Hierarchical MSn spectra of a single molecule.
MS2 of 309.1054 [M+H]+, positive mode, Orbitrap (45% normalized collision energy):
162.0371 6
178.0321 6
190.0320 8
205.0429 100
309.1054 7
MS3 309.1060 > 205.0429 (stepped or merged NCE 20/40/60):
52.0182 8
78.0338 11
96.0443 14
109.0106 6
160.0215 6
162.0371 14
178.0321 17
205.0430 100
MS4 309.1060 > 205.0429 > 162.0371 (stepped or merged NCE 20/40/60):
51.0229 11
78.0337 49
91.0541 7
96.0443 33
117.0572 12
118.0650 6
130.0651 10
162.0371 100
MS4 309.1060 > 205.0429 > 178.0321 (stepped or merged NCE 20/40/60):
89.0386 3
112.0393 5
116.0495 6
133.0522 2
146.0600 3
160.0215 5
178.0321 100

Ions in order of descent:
C18H17N2OS+ -(C8H8)-> C10H9N2OS+ -(CHNO)-> C9H8NS+
C18H17N2OS+ -(C8H8)-> C10H9N2OS+ -(CHN)-> C9H8NOS+
1. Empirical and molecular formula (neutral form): C18H16N2OS
2. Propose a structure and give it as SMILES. CC(NC(=O)c1ccc(-c2cccs2)nc1)c1ccccc1
3. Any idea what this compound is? N-(1-PHENYLETHYL)-6-(THIOPHEN-2-YL)PYRIDINE-3-CARBOXAMIDE
